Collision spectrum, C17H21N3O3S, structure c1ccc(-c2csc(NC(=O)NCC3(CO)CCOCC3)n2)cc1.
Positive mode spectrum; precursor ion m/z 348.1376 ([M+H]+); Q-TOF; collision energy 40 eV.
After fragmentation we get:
  203.028/100 <C10H7N2OS+>
  177.049/78 <C9H9N2S+>
  135.027/13
  129.092/5 <C7H13O2+>
  146.118/5 <C7H16NO2+>
  91.055/4 <C7H7+>
  150.038/3
Ion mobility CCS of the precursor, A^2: 185.5
